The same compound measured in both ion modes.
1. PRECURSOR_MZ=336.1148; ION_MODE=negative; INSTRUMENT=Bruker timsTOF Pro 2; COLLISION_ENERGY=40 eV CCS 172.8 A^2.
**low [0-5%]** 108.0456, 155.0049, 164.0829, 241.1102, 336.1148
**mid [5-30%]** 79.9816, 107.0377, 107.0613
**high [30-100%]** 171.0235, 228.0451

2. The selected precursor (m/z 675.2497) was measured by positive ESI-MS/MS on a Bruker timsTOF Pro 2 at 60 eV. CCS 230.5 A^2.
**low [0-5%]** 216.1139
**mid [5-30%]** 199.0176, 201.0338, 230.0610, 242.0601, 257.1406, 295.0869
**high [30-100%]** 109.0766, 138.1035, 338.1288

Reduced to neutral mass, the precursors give 337.1221 from 336.1148 as [M-H]-, 337.1212 from 675.2497 as [2M+H]+.
Write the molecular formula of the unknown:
C14H19N5O3S
MS2 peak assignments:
from the [M-H]- precursor, 228.0451 C8H10N3O3S-, 171.0235 C6H7N2O2S-, 164.0829 C8H10N3O-, 107.0613 C6H7N2-, 79.9816 H2NO2S-
Identify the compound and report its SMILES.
Cc1ncc(S(N)(=O)=O)cc1C(=O)N(C)Cc1cnn(C)c1C
